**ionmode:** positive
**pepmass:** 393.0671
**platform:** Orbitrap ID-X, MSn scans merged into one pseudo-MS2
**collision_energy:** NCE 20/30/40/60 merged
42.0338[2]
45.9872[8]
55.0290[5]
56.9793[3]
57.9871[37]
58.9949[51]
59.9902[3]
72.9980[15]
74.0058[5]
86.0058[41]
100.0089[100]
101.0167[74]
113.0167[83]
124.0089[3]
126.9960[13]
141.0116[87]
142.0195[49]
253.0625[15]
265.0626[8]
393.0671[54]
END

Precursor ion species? [M+H]+. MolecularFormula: C18H17ClN2O4S. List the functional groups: amide, benzene ring, thiazole, aryl chloride. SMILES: CCCCc1cc(=O)oc2cc(OCC(=O)Nc3nccs3)c(Cl)cc12.
